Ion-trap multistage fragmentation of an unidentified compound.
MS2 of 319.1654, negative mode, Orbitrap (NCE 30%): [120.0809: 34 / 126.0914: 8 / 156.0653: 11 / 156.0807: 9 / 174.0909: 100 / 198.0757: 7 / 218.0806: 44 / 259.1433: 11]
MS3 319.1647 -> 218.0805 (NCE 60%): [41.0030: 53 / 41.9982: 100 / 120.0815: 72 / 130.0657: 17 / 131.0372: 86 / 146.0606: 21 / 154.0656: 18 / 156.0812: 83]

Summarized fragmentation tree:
C17H23N2O4- -(C5H11NO)-> C12H12NO3-
ADDUCT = [M-H]-
FORMULA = C17H24N2O4
SMILES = CCc1ccccc1NC(=O)CC(NCC1CCCO1)C(=O)O
